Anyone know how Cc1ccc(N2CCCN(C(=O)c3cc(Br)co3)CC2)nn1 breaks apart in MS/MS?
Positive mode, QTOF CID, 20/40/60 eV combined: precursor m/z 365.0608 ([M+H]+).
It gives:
[116.934, 7%] [122.072, 20%] [136.088, 7%] [148.088, 6%] [150.103, 24%]
[172.924, 75%] [201.950, 8%] [219.125, 7%] [229.982, 8%] [365.062, 100%]
